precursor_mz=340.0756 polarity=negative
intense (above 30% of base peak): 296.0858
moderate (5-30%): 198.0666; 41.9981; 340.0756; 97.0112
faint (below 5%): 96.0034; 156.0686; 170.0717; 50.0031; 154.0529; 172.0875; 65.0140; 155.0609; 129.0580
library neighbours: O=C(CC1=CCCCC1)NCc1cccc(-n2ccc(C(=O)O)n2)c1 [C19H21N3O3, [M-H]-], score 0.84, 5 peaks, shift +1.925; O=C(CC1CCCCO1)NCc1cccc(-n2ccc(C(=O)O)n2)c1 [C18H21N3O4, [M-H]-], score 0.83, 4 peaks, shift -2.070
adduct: [M-H]-
neutral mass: 341.0834
candidate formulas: C20H11F4N (+0.3 ppm), C9H19N5O5S2 (+0.3 ppm), C15H17F2N3S2 (-0.9 ppm), C17H15N3O3S (-1.6 ppm), C19H16ClNO3 (+2.9 ppm); 45 CHNOPSFCl formulas within 5 ppm
formula: C17H15N3O3S
diagnostic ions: 41.9981 = cyanate
rdbe: 12
smiles: O=C(Cc1cccs1)NCc1cccc(-n2ccc(C(=O)O)n2)c1
instrument: Orbitrap ID-X
collision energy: NCE 15/20/60 merged
